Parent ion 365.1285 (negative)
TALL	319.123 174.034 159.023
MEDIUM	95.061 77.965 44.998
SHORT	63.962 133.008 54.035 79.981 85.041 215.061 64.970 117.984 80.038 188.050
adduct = [M+HCOO]-
neutral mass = 320.1307
candidate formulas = C15H20N4O2S (-1.2 ppm), C9H23Cl2FN6O (+2.7 ppm), C8H23ClFN6O2P (+3.2 ppm), C10H23F3N4S2 (-4.1 ppm), C7H19ClF2N8O2 (+4.8 ppm); 24 CHNOPSFCl formulas within 5 ppm
formula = C15H20N4O2S
smiles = Cc1nn(C)cc1S(=O)(=O)NCC1Cc2ccccc2CN1
instrument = Orbitrap ID-X, MSn scans merged into one pseudo-MS2
collision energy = merged NCE 15/20/40/60
